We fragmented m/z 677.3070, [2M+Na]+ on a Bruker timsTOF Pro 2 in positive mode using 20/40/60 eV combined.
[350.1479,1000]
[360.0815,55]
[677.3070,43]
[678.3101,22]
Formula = C18H21N3O3
Fragments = 350.1479 C18H21N3NaO3+
